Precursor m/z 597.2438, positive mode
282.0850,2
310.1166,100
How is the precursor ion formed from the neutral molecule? [2M+Na]+
Write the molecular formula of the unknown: C15H17N3O3
What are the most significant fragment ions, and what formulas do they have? 310.1166 C15H17N3NaO3+
Which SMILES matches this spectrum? CCOc1nc2cc(C(=O)N3CCC34COC4)ccc2[nH]1
What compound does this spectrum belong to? 2-ethoxy-5-{6-oxa-1-azaspiro[3.3]heptane-1-carbonyl}-1H-1,3-benzodiazole
MS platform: Bruker timsTOF Pro 2
Collision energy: 20/40/60 eV combined
CCS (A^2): 242.7
